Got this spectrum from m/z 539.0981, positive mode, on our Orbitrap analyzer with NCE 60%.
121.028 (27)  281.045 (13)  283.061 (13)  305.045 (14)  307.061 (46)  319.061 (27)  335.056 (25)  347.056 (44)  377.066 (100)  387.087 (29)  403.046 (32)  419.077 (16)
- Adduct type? [M+H]+
- Which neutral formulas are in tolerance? C28H18ClF3N2O4 (+0.2 ppm), C19H14F4N10O3S (+0.2 ppm), C19H28ClF4N2O3PS2 (+0.9 ppm), C30H18O10 (+1.5 ppm), C37H12F2N2O (-1.8 ppm); 373 CHNOPSFCl formulas within 5 ppm
- Formula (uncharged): C30H18O10
- Which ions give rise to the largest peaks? 419.077 C23H15O8+, 387.087 C23H15O6+
- Which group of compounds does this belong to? Flavonoids / Biflavonoids and polyflavonoids
- Give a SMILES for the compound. O=c1c(-c2c(O)cc(O)c3c(=O)cc(-c4ccc(O)cc4)oc23)c(-c2ccc(O)cc2)oc2cc(O)cc(O)c12
- Structure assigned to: 3,8'-Biapigenin
